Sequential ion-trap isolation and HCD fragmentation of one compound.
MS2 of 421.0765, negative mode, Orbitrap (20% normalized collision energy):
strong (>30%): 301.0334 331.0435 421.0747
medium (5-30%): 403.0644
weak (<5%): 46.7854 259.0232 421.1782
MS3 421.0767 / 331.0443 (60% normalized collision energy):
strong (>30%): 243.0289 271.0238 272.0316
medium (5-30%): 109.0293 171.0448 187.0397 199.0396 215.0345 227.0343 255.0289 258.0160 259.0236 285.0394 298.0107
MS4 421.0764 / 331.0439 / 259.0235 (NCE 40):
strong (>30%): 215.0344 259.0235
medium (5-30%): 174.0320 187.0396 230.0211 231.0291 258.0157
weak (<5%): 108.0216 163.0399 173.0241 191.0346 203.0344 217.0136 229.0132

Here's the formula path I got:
C19H17O11-, minus C3H6O3 gives C16H11O8-, minus C3H4O2 gives C13H7O6-
{"adduct": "[M-H]-", "formula": "C19H18O11", "np_class": "Shikimates and Phenylpropanoids / Xanthones", "smiles": "O=c1c2cc(O)c(O)cc2oc2cc(O)c(C3OC(CO)C(O)C(O)C3O)c(O)c12", "name": "Mangiferin"}
